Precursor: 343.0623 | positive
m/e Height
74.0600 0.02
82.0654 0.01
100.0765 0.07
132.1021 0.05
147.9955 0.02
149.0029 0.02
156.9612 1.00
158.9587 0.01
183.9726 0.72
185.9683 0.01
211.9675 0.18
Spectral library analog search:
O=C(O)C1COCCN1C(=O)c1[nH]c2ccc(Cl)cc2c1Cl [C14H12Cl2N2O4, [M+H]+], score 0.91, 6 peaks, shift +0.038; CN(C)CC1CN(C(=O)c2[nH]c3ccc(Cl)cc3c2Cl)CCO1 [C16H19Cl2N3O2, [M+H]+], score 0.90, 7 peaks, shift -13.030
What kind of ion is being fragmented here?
[M+H]+
Formula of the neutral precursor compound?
C15H16Cl2N2O3
Fragment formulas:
211.9675 C9H4Cl2NO+, 183.9726 C8H4Cl2N+, 100.0765 C5H10NO+
Which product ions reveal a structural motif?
100.0765 = methylene-morpholinium
Detected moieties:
amide, methoxy, benzene ring, indole, morpholine, aryl chloride
Resolved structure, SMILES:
O=C(c1[nH]c2ccc(Cl)cc2c1Cl)N1CCOC(COC)C1
MS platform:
Bruker timsTOF Pro 2
CE:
60 eV
